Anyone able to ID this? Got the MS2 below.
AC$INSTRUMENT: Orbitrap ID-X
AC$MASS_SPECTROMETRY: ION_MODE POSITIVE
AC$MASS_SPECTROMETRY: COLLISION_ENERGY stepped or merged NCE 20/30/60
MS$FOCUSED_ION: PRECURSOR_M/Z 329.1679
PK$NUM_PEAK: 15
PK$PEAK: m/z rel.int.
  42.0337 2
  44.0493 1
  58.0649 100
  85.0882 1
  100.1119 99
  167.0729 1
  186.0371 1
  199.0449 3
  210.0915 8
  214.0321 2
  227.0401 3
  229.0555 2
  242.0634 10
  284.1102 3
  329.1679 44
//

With [M+H]+ as the ion type, we get M = 329.1679 - 1.0073 = 328.1606.
5 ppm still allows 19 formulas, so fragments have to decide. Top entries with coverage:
C9H22F2N8OS +0.3 ppm, 93%
C11H20N8O4 -0.4 ppm, 96%
C19H24N2OS -0.9 ppm, 100%
C13H23F3N2O4 -1.1 ppm, 96%
C11H26ClFN6S -1.8 ppm, 95%
m/z 210.0915 fits C19H24N2OS (as C14H12NO+) and rules out C11H20N8O4.
We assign C19H24N2OS, which fits the MS/MS peaks best (-0.9 ppm; RDBE = 9).
Reading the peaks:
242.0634 C14H12NOS+, loss of C5H13N
227.0401 C13H9NOS+, loss of C6H16N
210.0915 C14H12NO+, loss of C5H13NS
199.0449 C12H9NS+, loss of C7H16NO
100.1119 C6H14N+, loss of C13H11NOS
58.0649 C3H8N+, loss of C16H17NOS; dimethyliminium
Annotation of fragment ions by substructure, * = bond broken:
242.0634 *CN1c2ccccc2Sc2ccc(OC)cc21
227.0401 *N1c2ccccc2Sc2ccc(OC)cc21
199.0449 *c1ccc2c(c1)N(*)c1ccccc1S2
100.1119 *CC(C)CN(C)C
Molecule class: Organoheterocyclic compounds > Benzothiazines > Phenothiazines
Taken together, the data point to Levomepromazine (C19H24N2OS; COc1ccc2c(c1)N(CC(C)CN(C)C)c1ccccc1S2).
Exact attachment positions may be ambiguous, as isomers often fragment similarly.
